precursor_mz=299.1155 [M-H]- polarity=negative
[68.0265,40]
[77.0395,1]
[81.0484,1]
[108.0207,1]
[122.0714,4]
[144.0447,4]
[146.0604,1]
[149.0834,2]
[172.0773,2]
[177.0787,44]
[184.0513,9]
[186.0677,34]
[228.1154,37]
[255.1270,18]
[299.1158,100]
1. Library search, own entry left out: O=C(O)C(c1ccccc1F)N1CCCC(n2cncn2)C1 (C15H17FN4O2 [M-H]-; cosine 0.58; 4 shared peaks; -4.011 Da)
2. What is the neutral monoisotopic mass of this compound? 300.1222
3. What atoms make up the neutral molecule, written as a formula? C15H16N4O3
4. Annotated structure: O=C(O)c1cccc(C(=O)N2CCCC2Cn2cncn2)c1
5. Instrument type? Bruker timsTOF Pro 2
6. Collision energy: 20/40/60 eV combined
7. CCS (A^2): 170.9
